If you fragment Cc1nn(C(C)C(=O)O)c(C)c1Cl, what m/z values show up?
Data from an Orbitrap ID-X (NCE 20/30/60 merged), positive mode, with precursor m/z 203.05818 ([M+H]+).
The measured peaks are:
Big peaks (30-100%): [157.05269, 203.05826]
Mid-size peaks (5-30%): [53.03846, 80.04928, 81.05713]
Small peaks (0-5%): [42.03377, 54.03369, 68.04930, 94.06497, 121.07595, 122.08376, 131.03699]
